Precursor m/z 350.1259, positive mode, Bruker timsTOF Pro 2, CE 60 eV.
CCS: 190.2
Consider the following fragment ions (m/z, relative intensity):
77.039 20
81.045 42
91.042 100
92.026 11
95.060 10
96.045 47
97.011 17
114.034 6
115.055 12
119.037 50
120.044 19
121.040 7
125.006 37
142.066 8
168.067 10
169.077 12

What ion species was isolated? [M+H]+
Formula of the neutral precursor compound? C18H15N5O3
Structure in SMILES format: O=C(NCc1ncc[nH]1)c1cc(-c2ccco2)nc2onc(C3CC3)c12
